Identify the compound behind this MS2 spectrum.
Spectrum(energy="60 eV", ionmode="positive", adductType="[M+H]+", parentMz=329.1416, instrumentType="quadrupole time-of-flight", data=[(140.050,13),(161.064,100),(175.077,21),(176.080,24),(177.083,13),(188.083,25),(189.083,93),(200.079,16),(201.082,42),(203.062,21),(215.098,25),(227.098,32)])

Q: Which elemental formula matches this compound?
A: C17H17FN4O2
Q: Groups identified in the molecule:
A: alcohol; aniline nitrogen; benzene ring; pyridine; pyrrolidine; aryl fluoride
Q: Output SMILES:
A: Cc1cc(N2CC(O)CC2c2nnc(C)o2)c2cccc(F)c2n1
